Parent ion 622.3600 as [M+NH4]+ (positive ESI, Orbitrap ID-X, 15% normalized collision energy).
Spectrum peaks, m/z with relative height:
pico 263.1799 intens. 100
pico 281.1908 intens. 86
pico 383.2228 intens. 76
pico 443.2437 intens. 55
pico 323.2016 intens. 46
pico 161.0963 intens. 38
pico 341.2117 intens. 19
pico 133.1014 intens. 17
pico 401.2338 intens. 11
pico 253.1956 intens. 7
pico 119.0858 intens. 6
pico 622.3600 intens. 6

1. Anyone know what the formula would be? C33H48O10
2. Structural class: Prenol lipids / Diterpenoids
3. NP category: Terpenoids; Diterpenoids; Taxane diterpenoids
4. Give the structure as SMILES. C=C1C(OC(C)=O)CCC2(C)C(OC(C)=O)C(OC(C)=O)C3=C(C)CC(OC(=O)C(C)CC)C(C(OC(C)=O)C12)C3(C)C
5. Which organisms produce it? Taxus wallichiana
